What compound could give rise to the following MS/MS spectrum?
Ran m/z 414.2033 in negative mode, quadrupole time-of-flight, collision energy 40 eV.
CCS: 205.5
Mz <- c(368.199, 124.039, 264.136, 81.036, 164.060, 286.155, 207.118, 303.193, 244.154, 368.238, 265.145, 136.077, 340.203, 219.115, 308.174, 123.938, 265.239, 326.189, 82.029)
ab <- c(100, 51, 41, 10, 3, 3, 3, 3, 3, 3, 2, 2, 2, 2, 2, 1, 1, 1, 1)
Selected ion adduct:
[M+HCOO]-
Name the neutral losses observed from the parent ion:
CH2O2 (formic acid from the adduct) to 368.199
State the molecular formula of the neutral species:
C21H27N3O3
Proposed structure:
Cc1ccccc1CNC(=O)CN1CCC(NC(=O)c2ccoc2C)CC1
Library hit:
2-methyl-N-[1-({[(2-methylphenyl)methyl]carbamoyl}methyl)piperidin-4-yl]furan-3-carboxamide
